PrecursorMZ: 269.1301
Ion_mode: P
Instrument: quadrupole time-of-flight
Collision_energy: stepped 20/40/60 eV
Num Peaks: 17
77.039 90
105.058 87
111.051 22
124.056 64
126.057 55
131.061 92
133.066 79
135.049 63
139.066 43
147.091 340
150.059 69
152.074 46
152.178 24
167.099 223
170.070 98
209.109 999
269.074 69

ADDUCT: [M+H]+
FORMULA: C13H17FN2O3
SMILES: N(C(C)=O)c1cc(NC(CC)C(=O)OC)ccc1F
NAME: methyl 2-[(3-acetamido-4-fluorophenyl)amino]butanoate
